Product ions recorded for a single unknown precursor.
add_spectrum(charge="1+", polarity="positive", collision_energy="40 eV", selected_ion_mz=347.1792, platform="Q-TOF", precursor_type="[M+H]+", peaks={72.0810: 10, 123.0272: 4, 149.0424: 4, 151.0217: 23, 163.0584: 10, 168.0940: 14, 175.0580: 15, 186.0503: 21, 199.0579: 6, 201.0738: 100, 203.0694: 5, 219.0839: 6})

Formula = C19H26N2O2S
Smiles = Cc1ccc(SC2CCCC2)c(C(=O)NCC(=O)N2CCCC2)c1
